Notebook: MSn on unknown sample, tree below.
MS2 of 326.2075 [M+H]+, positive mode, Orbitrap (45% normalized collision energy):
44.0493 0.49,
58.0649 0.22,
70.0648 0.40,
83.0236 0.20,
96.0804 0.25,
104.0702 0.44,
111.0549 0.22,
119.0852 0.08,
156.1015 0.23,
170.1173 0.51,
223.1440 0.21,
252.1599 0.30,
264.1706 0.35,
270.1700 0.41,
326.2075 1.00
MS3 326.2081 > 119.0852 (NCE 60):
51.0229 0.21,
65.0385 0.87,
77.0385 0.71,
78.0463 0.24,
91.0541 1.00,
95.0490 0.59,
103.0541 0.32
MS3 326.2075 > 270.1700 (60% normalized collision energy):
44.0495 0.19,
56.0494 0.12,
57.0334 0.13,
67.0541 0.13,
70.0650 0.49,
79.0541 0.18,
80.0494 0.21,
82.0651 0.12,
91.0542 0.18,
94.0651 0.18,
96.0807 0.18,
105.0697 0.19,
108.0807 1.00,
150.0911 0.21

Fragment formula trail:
C16H28N3O4+ -(C7H17N3O4)-> C9H11+
C16H28N3O4+ -(C2H4N2)-> C14H24NO4+
formula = C16H27N3O4
smiles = C1COC(C2CCN(CC(O)CO)CC2)C(c2nc(C)no2)C1
